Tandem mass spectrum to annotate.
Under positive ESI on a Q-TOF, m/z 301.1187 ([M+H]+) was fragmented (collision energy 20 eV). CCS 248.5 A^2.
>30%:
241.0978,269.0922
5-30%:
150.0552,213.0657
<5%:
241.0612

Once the [M+H]+ adduct is accounted for, M = 301.1187 - 1.0073 = 300.1114 Da.
10 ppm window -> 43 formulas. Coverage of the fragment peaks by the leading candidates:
C16H16N2O4 +1.4 ppm, 100%
C13H20ClF3O2 +3.4 ppm, 97%
C8H20N4O6S +3.6 ppm, 97%
C11H17ClN6O2 +4.2 ppm, 100%
C10H17N6O3P +4.8 ppm, 100%
Fragment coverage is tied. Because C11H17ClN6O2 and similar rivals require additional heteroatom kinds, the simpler C16H16N2O4 is chosen (+1.4 ppm; RDBE 10).
Annotated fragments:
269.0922 C15H13N2O3+, loss of methanol (CH4O)
241.0978 C14H13N2O2+, loss of C2H4O2
213.0657 C12H9N2O2+, loss of C4H8O2
150.0552 C8H8NO2+, loss of C8H9NO2
Q: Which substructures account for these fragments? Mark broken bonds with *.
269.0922 *C(=O)c1ccccc1NC(=O)c1coc(C2CCC2)n1
241.0978 *c1ccccc1NC(=O)c1coc(C2CCC2)n1
Everything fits COC(=O)c1ccccc1NC(=O)c1coc(C2CCC2)n1, a C16H16N2O4 molecule.
